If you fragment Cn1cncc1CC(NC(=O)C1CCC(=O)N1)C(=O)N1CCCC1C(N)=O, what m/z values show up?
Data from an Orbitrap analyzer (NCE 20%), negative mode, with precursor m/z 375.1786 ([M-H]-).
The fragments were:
+++ (over 30%): [178.062 [C8H8N3O2-]	261.099 [C12H13N4O3-]	375.177 [C17H23N6O4-]]
++ (5 to 30%): [127.051 [C5H7N2O2-]	247.119 [C12H15N4O2-]	357.167 [C17H21N6O3-]]
+ (up to 5%): [44.998	166.039	218.093 [C11H12N3O2-]	262.105 [C12H14N4O3-]	278.124 [C12H16N5O3-]	332.172 [C16H22N5O3-]]
